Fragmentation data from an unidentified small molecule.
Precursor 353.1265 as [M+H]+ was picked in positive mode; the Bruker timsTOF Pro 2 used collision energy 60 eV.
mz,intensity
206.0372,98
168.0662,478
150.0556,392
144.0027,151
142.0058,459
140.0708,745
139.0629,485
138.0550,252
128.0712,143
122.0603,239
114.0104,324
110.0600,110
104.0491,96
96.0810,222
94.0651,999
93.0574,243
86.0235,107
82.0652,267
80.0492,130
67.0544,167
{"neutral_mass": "352.1190", "precursor_ion": "C17H22ClN2O4+", "fragments": "168.0662 C8H10NO3+; 150.0556 C8H8NO2+; 142.0058 C6H5ClNO+; 140.0708 C7H10NO2+; 138.0550 C7H8NO2+; 114.0104 C5H5ClN+; 94.0651 C6H8N+; 82.0652 C5H8N+", "formula": "C17H21ClN2O4", "rdbe": "8", "groups": "lactone, amide, phenol, tertiary amine, benzene ring, piperidine, aryl chloride", "smiles": "CC1CC(N2CCC(C(=O)Nc3cc(Cl)ccc3O)CC2)C(=O)O1"}
